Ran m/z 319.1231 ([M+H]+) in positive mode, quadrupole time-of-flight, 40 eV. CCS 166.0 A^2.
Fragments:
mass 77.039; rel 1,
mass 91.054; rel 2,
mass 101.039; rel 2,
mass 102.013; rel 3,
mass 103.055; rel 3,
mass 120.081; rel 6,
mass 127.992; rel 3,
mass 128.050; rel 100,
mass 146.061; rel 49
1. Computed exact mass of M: 318.1150
2. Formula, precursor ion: C15H19N4O2S+
3. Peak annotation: 146.061 C9H8NO+; 128.050 C9H6N+; 127.992 C3H2N3OS+; 120.081 C8H10N+; 103.055 C8H7+; 102.013 C2H4N3S+
4. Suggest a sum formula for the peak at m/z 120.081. C8H10N+
5. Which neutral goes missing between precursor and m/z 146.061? C6H11N3OS
6. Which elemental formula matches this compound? C15H18N4O2S
7. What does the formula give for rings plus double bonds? 9
8. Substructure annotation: urea; benzene ring; morpholine
9. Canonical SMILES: CC1(C)COC(c2ccccc2)CN1C(=O)Nc1nncs1
